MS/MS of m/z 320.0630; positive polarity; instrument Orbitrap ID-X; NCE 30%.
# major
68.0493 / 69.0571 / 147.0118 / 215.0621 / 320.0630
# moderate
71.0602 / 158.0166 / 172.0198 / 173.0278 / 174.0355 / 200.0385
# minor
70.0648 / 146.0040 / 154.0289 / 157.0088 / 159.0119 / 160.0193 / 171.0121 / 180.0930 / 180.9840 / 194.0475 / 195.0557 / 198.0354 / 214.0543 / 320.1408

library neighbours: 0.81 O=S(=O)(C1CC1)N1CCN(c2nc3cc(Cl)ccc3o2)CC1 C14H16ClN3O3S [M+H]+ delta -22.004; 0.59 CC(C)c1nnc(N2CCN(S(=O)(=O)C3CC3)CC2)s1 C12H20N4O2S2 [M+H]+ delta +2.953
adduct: [M+H]+
candidate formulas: C12H15ClFN3O2S (-0.1 ppm), C7H16Cl2FN7S (+2.6 ppm), C9H16ClF2N3O3S (-3.7 ppm), C13H7F6N3 (+4.1 ppm), C11H14ClN3O6 (-4.4 ppm); 36 CHNOPSFCl formulas within 5 ppm
formula: C12H15ClFN3O2S
fragments: 147.0118 C5H5ClFN2+, 69.0571 C4H7N+, 68.0493 C4H6N+
smiles: C1CN(S(=O)(=O)C2CC2)CCN1c1ncc(Cl)cc1F
